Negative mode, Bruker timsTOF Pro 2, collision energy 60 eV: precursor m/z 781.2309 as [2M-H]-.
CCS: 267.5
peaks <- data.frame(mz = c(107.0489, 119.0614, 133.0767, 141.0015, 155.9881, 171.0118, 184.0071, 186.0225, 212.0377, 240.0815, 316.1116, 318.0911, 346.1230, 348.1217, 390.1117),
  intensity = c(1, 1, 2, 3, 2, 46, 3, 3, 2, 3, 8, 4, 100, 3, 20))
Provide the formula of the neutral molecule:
C18H21N3O5S
Assign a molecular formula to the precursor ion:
C36H41N6O10S2-
Anyone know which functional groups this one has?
carboxylic acid, methoxy, tertiary amine, sulfonamide, benzene ring, pyridine, piperazine
Suggested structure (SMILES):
COc1ccc(S(=O)(=O)N2CCN(Cc3ncccc3C(=O)O)CC2)cc1
